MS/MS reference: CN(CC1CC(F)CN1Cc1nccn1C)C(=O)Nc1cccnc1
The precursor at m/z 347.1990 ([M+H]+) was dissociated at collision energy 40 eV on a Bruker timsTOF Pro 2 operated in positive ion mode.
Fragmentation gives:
[
  78.033 -> 3
  83.061 -> 19
  88.055 -> 4
  94.029 -> 3
  95.061 -> 100
  102.071 -> 16
  107.058 -> 4
  116.088 -> 5
  121.039 -> 40
  121.043 -> 5
  125.108 -> 23
  145.113 -> 23
  145.118 -> 4
  196.124 -> 43
  227.162 -> 3
  227.167 -> 5
]
